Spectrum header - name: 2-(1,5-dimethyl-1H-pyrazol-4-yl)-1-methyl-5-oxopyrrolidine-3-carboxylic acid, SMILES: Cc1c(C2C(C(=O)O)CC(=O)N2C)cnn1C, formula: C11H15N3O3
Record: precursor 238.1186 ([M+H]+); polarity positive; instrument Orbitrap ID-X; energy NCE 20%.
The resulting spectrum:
- large [over 30%]: 238.118 [C11H16N3O3+]
- medium [5 to 30%]: 220.108 [C11H14N3O2+], 194.129 [C10H16N3O+], 192.113 [C10H14N3O+], 163.086 [C9H11N2O+], 142.050 [C6H8NO3+], 135.092 [C8H11N2+], 97.076 [C5H9N2+], 70.065 [C4H8N+]
- small [up to 5%]: 179.082 [C9H11N2O2+], 161.071 [C9H9N2O+]
